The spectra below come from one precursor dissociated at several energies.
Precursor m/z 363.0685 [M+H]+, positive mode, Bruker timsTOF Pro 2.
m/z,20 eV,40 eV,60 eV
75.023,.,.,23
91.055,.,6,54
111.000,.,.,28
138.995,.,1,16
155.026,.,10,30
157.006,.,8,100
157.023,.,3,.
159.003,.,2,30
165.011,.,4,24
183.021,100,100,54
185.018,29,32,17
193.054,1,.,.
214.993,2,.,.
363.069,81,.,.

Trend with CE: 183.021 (C9H8ClO2+) dominant early, 157.006 (C7H6ClO2+) dominant late.
{"fragments": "183.021 C9H8ClO2+; 165.011 C9H6ClO+; 157.006 C7H6ClO2+; 155.026 C8H8ClO+; 138.995 C7H4ClO+; 111.000 C6H4Cl+; 91.055 C7H7+; 75.023 C6H3+", "formula": "C16H15ClN4O2S", "smiles": "Cc1cc(C)n2nc(SCc3cc(Cl)c4c(c3)OCCO4)nc2n1"}
